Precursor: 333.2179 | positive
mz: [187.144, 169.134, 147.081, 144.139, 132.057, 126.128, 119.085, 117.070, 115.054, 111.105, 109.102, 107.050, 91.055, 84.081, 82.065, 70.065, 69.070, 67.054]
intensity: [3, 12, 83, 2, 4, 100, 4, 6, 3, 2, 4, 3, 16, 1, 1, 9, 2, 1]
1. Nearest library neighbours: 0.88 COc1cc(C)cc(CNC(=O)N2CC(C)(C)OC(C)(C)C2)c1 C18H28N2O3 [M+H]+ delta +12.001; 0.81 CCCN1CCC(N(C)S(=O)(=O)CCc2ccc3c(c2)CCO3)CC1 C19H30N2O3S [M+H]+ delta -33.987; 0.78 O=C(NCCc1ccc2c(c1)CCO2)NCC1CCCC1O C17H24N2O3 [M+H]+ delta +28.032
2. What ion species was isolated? [M+H]+
3. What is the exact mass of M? 332.2100
4. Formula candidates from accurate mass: C16H29FN2O4 (-1.5 ppm), C19H28N2O3 (+1.9 ppm), C9H26F2N8O3 (+3.1 ppm), C16H32N2O3S (-8.2 ppm), C15H24N8O (+10.0 ppm); 19 CHNOPSFCl formulas within 10 ppm
5. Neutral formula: C19H28N2O3
6. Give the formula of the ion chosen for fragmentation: C19H29N2O3+
7. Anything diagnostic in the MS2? 91.055 = benzyl/tropylium
8. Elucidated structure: CC1(C)CN(C(=O)NC2CCc3c(OC)cccc32)CC(C)(C)O1
9. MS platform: Bruker timsTOF Pro 2
10. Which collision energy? 40 eV
11. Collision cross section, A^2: 183.7
